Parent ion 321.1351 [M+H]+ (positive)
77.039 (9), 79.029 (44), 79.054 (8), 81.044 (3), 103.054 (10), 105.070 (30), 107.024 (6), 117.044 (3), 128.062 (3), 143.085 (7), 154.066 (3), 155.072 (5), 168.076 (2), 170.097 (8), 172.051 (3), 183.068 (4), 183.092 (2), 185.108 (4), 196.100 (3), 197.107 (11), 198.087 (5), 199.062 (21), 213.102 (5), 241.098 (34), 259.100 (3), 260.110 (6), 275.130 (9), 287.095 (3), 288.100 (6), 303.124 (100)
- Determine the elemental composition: C18H16N4O2
- Determine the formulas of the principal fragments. 303.124 C18H15N4O+; 241.098 C14H13N2O2+; 79.029 C4H3N2+
- What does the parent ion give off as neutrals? H2O (water) to 303.124
- Is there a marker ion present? 77.039 = phenyl
- Putative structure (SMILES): Cc1cccc(Oc2ncccc2NC(=O)c2cnccn2)c1C
- Which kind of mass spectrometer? Bruker timsTOF Pro 2
- Energy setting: 40 eV
- Collision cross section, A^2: 178.3
